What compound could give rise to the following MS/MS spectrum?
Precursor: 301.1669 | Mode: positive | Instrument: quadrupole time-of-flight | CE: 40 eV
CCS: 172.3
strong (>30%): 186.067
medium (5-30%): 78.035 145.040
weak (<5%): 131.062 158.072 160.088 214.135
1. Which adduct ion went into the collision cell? [M+H]+
2. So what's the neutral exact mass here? 300.1586
3. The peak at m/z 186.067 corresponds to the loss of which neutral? C6H13NO
4. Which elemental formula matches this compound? C16H20N4O2
5. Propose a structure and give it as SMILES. Cc1c(C(=O)N2CCOC(C)(C)C2)cnn1-c1ccccn1
